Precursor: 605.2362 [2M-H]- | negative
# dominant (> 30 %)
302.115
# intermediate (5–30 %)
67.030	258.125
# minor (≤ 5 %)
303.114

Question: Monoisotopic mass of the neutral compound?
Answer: 303.1219
Question: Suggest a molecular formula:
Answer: C15H17N3O4
Question: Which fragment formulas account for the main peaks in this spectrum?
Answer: 302.115 C15H16N3O4-; 258.125 C14H16N3O2-; 67.030 C3H3N2-
Question: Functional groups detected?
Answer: carboxylic acid; amide; piperidine; furan; pyrazole
Question: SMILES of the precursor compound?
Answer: Cc1ccoc1C(=O)N1CCCC(n2cc(C(=O)O)cn2)C1
Question: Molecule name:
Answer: 1-[1-(3-methylfuran-2-carbonyl)piperidin-3-yl]-1H-pyrazole-4-carboxylic acid
Question: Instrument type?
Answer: Bruker timsTOF Pro 2
Question: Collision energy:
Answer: stepped 20/40/60 eV
Question: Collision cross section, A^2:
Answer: 247.9
